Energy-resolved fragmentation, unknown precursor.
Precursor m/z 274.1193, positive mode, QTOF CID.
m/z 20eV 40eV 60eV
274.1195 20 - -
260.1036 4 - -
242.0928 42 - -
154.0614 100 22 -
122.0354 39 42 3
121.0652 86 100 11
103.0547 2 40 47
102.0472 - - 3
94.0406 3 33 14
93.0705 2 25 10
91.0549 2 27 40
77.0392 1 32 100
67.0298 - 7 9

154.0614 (C6H8N3O2+) is most intense at low collision energy but is overtaken by 77.0392 (C6H5+) at high collision energy.
Precursor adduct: [M+H]+
Which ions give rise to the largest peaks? 242.0928 C13H12N3O2+, 154.0614 C6H8N3O2+, 122.0354 C5H4N3O+, 121.0652 C8H9O+, 103.0547 C8H7+, 94.0406 C4H4N3+, 93.0705 C7H9+, 91.0549 C7H7+
Assigned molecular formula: C14H15N3O3
Structure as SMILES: n1nc(NC(C)c2cccc(O)c2)ccc1C(=O)OC
